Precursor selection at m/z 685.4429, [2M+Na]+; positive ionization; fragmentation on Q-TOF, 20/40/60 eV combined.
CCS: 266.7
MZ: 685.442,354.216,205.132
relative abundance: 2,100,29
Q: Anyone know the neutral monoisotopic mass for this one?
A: 331.2260
Q: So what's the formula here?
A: C19H29N3O2
Q: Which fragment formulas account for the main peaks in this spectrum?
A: 354.216 C19H29N3NaO2+, 205.132 C10H18N2NaO+
Q: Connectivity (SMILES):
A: CC(=O)N(CC1CCCN1C(=O)c1cc(CC(C)C)c[nH]1)C1CC1
